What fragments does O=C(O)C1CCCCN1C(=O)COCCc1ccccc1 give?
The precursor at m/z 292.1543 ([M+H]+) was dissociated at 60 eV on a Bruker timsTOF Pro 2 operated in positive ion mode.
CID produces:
ABUNDANT (30-100%) at m/z 77.0391 79.0547 103.0547 105.0703.
LESS ABUNDANT (5-30%) at m/z 84.0813.
LOW ABUNDANCE (0-5%) at m/z 114.0911.
CCS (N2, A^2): 166.4
